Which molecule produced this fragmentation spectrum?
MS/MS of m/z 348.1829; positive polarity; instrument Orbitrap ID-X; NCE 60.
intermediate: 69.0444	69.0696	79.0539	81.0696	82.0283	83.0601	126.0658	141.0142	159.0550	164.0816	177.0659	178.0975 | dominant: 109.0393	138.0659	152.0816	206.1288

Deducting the [M+H]+ adduct from the precursor gives 348.1829 - 1.0073 = 347.1756 Da.
Mass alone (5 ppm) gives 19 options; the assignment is C17H22FN5O2, error -0.4 ppm, RDBE 9.
The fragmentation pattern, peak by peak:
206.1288 C11H16N3O+, loss of C6H7FN2O
159.0550 C9H7N2O+, loss of C8H16FN3O
152.0816 C7H10N3O+, loss of C10H13FN2O
138.0659 C6H8N3O+, loss of C11H15FN2O
109.0393 C5H5N2O+, loss of C12H18FN3O
Substructure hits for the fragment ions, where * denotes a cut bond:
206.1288 *CC1CCN(c2nccc(OC)n2)CC1
109.0393 *c1nccc(OC)n1
Pretty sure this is 2-(4-{[(6-ethyl-5-fluoropyrimidin-4-yl)oxy]methyl}piperidin-1-yl)-4-methoxypyrimidine, C17H22FN5O2, SMILES CCc1ncnc(OCC2CCN(c3nccc(OC)n3)CC2)c1F.
